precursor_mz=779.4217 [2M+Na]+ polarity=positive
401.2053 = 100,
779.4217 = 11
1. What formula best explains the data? C20H30N2O5
2. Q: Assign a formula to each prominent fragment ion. 401.2053 C20H30N2NaO5+
3. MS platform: Bruker timsTOF Pro 2
4. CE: 20 eV
5. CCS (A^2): 276.4
